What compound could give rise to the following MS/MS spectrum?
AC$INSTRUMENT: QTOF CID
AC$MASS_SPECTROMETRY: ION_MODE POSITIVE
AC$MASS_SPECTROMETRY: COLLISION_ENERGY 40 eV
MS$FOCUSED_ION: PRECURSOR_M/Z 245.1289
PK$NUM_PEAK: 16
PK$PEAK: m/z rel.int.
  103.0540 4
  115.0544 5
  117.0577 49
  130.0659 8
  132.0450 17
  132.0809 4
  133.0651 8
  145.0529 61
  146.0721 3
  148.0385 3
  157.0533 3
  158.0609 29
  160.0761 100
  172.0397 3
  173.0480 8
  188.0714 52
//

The [M+H]+ assignment implies a neutral mass of 245.1289 - 1.0073 = 244.1216 Da.
We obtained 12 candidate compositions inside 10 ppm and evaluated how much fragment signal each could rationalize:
C7H16N8S -1.0 ppm, 29%
C14H16N2O2 +1.8 ppm, 100%
C9H17ClN6 +5.3 ppm, 80%
C9H16F4N2O +7.2 ppm, 46%
C7H13FN8O +8.1 ppm, 98%
m/z 173.0480 is explained by C14H16N2O2 as C10H7NO2+; no subformula of C7H13FN8O matches it.
Record: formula C14H16N2O2; mass accuracy +1.8 ppm; RDBE 8; chosen by fragment support.
Fragment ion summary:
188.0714 C11H10NO2+, loss of C3H7N
173.0480 C10H7NO2+, loss of C4H10N
160.0761 C10H10NO+, loss of C4H7NO
158.0609 C10H8NO+, loss of C4H9NO
145.0529 C9H7NO+, loss of C5H10NO
132.0809 C9H10N+, loss of C5H7NO2
132.0450 C8H6NO+, loss of C6H11NO
130.0659 C9H8N+, loss of C5H9NO2
117.0577 C8H7N+, loss of C6H10NO2
Bond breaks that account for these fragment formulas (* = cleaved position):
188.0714 *Cc1cc2cc(OC)ccc2nc1O
173.0480 *c1cc2cc(OC)ccc2nc1O
145.0529 *c1ccc2nc(O)c(*)cc2c1
Answer: C14H16N2O2, C(NC1CC1)c1cc2cc(OC)ccc2nc1O
